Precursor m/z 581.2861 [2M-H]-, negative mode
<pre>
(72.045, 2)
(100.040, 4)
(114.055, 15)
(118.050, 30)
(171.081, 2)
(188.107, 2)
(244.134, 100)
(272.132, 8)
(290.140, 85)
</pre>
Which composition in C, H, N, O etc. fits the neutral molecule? C16H21NO4. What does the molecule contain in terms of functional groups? carboxylic acid, amide, alcohol, benzene ring. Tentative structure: CC(O)(CNC(=O)CC1CCc2ccccc2C1)C(=O)O. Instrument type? Bruker timsTOF Pro 2. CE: 60 eV. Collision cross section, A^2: 236.5.
